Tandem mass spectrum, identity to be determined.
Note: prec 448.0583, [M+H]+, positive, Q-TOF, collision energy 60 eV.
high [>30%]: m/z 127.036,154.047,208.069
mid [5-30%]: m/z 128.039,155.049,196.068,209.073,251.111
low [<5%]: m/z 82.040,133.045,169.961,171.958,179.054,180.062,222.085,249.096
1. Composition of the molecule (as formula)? C19H16BrF2N5O
2. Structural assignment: O=C(Nc1ccc(Br)cc1)N1CCn2c(Cc3cccc(F)c3F)nnc2C1
